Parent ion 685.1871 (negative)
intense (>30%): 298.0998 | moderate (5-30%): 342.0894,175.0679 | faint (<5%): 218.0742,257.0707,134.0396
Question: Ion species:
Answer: [2M-H]-
Question: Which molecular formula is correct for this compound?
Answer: C17H14FN3O4
Question: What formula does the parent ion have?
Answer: C34H27F2N6O8-
Question: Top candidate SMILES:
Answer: Cc1c(C(=O)NCc2ccc(C(=O)O)o2)cnn1-c1ccc(F)cc1
Question: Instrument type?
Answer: Bruker timsTOF Pro 2
Question: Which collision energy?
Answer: 40 eV
Question: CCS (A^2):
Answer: 248.1
